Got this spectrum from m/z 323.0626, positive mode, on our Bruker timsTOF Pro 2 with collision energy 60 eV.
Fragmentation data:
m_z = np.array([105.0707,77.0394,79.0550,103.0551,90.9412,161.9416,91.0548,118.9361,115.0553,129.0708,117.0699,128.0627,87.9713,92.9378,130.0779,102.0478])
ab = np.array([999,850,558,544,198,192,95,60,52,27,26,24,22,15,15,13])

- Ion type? [M+H]+
- Elemental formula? C15H15ClN2O2S
- Annotation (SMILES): C=CCN(CCc1ccccc1)C(=O)c1snc(O)c1Cl
